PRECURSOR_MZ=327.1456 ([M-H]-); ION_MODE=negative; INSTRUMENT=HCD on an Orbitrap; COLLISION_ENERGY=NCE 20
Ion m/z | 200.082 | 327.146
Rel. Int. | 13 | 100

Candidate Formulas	C17H28O2S2 (-0.6 ppm), C12H29ClN4S2 (+2.0 ppm), C17H20N4O3 (-2.0 ppm), C10H26ClN6O2P (-4.5 ppm), C11H26Cl2N6O (-5.0 ppm); 24 CHNOPSFCl formulas within 5 ppm
Formula	C17H20N4O3
Smiles	Cc1cc(=O)nc(-c2ccc(NC(=O)CC3COCCN3)cc2)[nH]1
Name	N-[4-(4-methyl-6-oxo-1,6-dihydropyrimidin-2-yl)phenyl]-2-(morpholin-3-yl)acetamide
